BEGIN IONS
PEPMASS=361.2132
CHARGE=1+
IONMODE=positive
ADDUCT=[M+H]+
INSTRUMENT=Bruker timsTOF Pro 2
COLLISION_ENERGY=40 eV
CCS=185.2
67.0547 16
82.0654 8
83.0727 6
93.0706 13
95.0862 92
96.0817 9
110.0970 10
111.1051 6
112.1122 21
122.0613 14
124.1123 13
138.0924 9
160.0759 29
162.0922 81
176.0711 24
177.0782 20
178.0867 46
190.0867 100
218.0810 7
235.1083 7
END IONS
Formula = C20H28N2O4
Fragments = 190.0867 C11H12NO2+; 178.0867 C10H12NO2+; 177.0782 C10H11NO2+; 176.0711 C10H10NO2+; 162.0922 C10H12NO+; 160.0759 C10H10NO+; 112.1122 C7H14N+; 95.0862 C7H11+
Smiles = COC1C(C)C(NC(=O)COc2ccc(N3CCCC3=O)cc2)C1(C)C
